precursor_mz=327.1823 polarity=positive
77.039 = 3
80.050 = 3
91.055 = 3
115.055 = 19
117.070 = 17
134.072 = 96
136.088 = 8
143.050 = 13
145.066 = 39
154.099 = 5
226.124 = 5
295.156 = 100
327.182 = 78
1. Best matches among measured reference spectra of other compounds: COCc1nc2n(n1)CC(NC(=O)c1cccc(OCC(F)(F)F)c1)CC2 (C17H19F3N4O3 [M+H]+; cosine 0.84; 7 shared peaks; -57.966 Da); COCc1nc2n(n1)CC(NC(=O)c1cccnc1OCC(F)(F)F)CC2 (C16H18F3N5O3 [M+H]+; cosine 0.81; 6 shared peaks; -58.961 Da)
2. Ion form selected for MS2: [M+H]+
3. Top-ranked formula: C18H22N4O2
4. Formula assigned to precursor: C18H23N4O2+
5. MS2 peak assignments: 295.156 C17H19N4O+, 145.066 C10H9O+, 134.072 C7H8N3+
6. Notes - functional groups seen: amide; methoxy; benzene ring
7. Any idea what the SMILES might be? COCc1nc2n(n1)CC(NC(=O)c1cccc3c1CCC3)CC2
8. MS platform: Bruker timsTOF Pro 2
9. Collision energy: stepped 20/40/60 eV
10. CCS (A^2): 182.7
